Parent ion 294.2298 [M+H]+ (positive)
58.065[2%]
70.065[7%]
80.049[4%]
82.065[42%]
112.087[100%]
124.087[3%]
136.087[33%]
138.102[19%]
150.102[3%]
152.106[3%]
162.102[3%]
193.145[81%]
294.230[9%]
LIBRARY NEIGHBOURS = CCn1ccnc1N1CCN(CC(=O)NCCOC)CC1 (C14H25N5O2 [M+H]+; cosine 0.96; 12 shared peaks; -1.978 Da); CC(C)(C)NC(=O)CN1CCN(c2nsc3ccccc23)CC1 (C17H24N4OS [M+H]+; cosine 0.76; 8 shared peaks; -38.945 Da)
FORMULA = C15H27N5O
FRAGMENTS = 193.145 C10H17N4+, 138.102 C7H12N3+, 136.087 C7H10N3+, 112.087 C5H10N3+, 82.065 C5H8N+, 80.049 C5H6N+, 70.065 C4H8N+
SMILES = CCN(CC)C(=O)CN1CCN(c2nccn2CC)CC1
INSTRUMENT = Orbitrap ID-X
COLLISION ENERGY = NCE 45%
